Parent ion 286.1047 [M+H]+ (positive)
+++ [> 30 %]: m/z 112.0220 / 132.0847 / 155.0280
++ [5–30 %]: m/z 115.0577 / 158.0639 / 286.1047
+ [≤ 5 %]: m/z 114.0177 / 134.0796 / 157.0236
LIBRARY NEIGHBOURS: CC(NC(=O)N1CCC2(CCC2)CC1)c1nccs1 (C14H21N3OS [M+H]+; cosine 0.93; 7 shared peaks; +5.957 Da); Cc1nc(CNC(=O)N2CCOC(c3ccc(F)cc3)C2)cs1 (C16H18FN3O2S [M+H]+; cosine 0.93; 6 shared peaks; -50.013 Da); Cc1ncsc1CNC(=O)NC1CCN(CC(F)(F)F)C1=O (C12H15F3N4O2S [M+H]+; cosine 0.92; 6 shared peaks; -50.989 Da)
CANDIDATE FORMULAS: C12H19N3OS2 (+1.6 ppm), C9H17F2N3O3S (+5.5 ppm), C8H19N3O6S (-7.1 ppm), C20H12FN (+7.2 ppm), C14H17F2NOS (-8.7 ppm); 33 CHNOPSFCl formulas within 10 ppm
FORMULA: C12H19N3OS2
SMILES: CC(NC(=O)N1CCSC(C)C1C)c1nccs1
NAME: 2,3-dimethyl-N-[1-(1,3-thiazol-2-yl)ethyl]thiomorpholine-4-carboxamide
INSTRUMENT: Bruker timsTOF Pro 2
COLLISION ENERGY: 20 eV
CCS: 165.7
